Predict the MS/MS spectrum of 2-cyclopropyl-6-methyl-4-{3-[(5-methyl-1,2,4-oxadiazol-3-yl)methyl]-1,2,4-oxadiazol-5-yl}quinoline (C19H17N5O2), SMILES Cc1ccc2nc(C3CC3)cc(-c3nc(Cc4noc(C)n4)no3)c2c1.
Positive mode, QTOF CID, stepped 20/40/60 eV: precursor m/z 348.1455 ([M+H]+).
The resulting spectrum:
142.0662 2
154.0664 2
167.0737 22
168.0809 15
181.0855 4
182.0971 28
183.1052 71
209.1083 6
210.0946 7
225.1042 3
237.1030 5
252.1137 6
348.1473 100
